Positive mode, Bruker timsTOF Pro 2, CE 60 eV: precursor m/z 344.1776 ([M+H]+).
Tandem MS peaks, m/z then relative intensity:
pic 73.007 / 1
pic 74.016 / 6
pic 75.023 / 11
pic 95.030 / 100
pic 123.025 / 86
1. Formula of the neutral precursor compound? C19H22FN3O2
2. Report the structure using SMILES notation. CC(C)c1noc(C23CCCC2CN(C(=O)c2ccc(F)cc2)C3)n1
3. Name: 5-[(3aS,6aS)-2-(4-fluorobenzoyl)-octahydrocyclopenta[c]pyrrol-3a-yl]-3-(propan-2-yl)-1,2,4-oxadiazole
